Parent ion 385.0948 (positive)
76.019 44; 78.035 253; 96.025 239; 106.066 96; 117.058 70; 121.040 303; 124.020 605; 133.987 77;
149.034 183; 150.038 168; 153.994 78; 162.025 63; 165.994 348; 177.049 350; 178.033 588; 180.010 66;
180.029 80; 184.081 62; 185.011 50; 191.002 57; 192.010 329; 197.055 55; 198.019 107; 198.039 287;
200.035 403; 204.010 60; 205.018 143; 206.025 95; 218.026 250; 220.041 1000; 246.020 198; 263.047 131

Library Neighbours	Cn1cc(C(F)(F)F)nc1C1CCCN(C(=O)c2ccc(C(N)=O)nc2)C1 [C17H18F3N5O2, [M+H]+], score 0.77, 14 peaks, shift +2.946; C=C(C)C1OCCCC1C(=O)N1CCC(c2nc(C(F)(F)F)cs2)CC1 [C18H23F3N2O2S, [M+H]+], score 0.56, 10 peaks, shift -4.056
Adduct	[M+H]+
Candidate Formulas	C15H18Cl2N6O2 (+1.8 ppm), C16H15F3N4O2S (+1.9 ppm), C11H16ClF3N8S (+4.2 ppm); 182 CHNOPSFCl formulas within 10 ppm
Formula	C16H15F3N4O2S
Rdbe	10
Smiles	NC(=O)c1ccc(C(=O)N2CCCC(c3nc(C(F)(F)F)cs3)C2)cn1
Instrument	Bruker timsTOF Pro 2
Collision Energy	60 eV
Ccs	180.2
